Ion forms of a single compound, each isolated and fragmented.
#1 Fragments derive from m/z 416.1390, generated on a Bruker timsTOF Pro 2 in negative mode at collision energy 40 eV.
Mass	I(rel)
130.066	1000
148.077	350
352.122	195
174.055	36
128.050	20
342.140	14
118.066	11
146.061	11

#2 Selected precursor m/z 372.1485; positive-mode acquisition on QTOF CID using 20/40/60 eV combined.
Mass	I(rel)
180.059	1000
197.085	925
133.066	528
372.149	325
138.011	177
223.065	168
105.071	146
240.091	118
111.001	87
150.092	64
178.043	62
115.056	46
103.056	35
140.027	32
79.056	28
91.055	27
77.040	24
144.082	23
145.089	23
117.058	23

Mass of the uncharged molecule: 371.1408 from 416.1390 as [M+HCOO]-; 371.1412 from 372.1485 as [M+H]+.
FORMULA: C20H22ClN3O2
FRAGMENTS: from the [M+H]+ precursor, 223.065 C11H12ClN2O+; 197.085 C10H14ClN2+; 180.059 C10H11ClN+; 138.011 C7H5ClN+; 133.066 C9H9O+
SMILES: O=C(NC1CCN(c2cccc(Cl)c2)C1)NC1c2ccccc2CC1O
